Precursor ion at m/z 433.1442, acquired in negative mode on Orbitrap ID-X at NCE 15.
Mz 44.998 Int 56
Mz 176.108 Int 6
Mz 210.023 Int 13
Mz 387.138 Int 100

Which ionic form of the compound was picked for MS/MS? [M+HCOO]-
MolecularFormula: C20H24N2O4S
Which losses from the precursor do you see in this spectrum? CH2O2 (formic acid from the adduct) to 387.138
What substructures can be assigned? sulfone; urea; benzene ring; morpholine
Identify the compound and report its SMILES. CC1CN(C(=O)NCc2ccc(S(C)(=O)=O)cc2)CC(c2ccccc2)O1
